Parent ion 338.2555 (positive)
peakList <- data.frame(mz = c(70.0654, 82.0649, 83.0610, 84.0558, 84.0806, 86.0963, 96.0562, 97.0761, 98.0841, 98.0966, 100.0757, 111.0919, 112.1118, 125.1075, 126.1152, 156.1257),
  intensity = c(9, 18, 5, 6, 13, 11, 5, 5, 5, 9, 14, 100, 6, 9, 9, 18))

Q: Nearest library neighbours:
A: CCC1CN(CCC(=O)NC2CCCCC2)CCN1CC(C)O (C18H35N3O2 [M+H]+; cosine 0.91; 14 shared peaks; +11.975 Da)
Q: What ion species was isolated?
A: [M+H]+
Q: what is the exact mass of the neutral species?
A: 337.2478
Q: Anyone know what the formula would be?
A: C17H31N5O2
Q: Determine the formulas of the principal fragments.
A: 111.0919 C6H11N2+, 100.0757 C5H10NO+, 86.0963 C5H12N+, 84.0806 C5H10N+, 82.0649 C5H8N+
Q: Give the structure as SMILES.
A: CCCn1[nH]ccc1=NC(=O)CN1CCN(CC(C)O)C(CC)C1
Q: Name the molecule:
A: 2-[3-ethyl-4-(2-hydroxypropyl)piperazin-1-yl]-N-(2-propyl-2,3-dihydro-1H-pyrazol-3-ylidene)acetamide
Q: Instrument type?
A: Bruker timsTOF Pro 2
Q: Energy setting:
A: 60 eV
Q: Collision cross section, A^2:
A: 187.9
